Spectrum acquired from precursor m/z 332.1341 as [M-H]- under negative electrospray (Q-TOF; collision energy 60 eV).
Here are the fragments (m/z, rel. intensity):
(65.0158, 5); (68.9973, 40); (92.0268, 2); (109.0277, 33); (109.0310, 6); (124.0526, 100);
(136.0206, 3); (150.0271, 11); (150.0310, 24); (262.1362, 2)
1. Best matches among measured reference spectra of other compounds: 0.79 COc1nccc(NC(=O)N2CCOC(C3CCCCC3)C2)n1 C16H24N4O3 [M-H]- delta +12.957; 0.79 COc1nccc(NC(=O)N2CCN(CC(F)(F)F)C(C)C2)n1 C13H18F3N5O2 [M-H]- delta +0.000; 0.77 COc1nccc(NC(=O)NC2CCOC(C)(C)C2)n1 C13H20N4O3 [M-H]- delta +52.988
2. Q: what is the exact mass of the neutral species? 333.1413
3. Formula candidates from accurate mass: C13H18F3N5O2 (+0.4 ppm), C8H24FN7O2S2 (-1.0 ppm), C10H25ClFN5O2S (+3.7 ppm), C19H16FN5 (+7.2 ppm), C12H26Cl2FN3O2 (+8.3 ppm); 45 CHNOPSFCl formulas within 10 ppm
4. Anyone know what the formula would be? C13H18F3N5O2
5. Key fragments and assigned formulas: 150.0310 C6H4N3O2-; 109.0277 C4H4F3-
6. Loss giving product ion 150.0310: C7H13F3N2
7. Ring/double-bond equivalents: 6
8. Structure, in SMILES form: CC(N1CCN(C(=O)Nc2ccnc(OC)n2)CC1)C(F)(F)F
